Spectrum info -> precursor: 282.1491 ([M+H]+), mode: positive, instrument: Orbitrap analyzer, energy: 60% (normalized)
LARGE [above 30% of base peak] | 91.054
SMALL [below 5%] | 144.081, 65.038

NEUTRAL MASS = 281.1416
FORMULA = C18H19NO2
DIAGNOSTIC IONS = 91.054 = benzyl/tropylium
SMILES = c1cccc(CN2CC(C(=O)O)C(c3ccccc3)C2)c1
